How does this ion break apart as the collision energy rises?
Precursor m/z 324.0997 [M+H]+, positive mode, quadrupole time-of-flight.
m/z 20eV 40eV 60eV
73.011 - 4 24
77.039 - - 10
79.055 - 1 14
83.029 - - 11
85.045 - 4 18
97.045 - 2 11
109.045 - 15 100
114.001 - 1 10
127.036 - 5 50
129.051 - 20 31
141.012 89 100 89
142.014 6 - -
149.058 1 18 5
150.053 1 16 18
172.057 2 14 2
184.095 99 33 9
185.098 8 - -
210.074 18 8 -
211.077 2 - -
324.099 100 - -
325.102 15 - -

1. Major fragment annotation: 210.074 C8H11F3NO2+, 184.095 C7H13F3NO+, 172.057 C8H8F2NO+, 150.053 C6H7F3N+, 149.058 C7H8F3+, 141.012 C5H5N2OS+, 129.051 C7H7F2+
2. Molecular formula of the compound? C12H16F3N3O2S
3. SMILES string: Cc1cnc(NC(=O)N2CCC(C(O)C(F)(F)F)CC2)s1
4. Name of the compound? N-(5-methyl-1,3-thiazol-2-yl)-4-(2,2,2-trifluoro-1-hydroxyethyl)piperidine-1-carboxamide
